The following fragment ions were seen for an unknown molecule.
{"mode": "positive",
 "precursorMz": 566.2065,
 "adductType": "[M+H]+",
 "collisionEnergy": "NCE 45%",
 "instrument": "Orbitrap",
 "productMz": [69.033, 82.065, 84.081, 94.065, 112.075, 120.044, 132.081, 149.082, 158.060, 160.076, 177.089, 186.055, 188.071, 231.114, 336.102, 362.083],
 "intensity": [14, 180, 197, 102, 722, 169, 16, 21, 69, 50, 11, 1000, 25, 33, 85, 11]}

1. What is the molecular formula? C31H28ClN7O2
2. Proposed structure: CN(C)CC=CC(=O)Nc1ccc(C(=O)Nc2cccc(Nc3ncc(Cl)c(-c4c[nH]c5ccccc45)n3)c2)cc1
3. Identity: THZ1
